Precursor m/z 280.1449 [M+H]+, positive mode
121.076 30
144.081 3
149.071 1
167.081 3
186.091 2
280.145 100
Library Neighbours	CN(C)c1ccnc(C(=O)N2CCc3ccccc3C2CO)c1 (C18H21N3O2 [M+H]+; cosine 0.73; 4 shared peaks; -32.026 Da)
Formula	C17H17N3O
Class	Organoheterocyclic compounds > Indoles and derivatives > N-alkylindoles
Smiles	Cn1cc(C(=O)C2CCc3nc[nH]c3C2)c2ccccc21
Name	Ramosetron
Instrument	Orbitrap ID-X
Collision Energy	NCE 20%
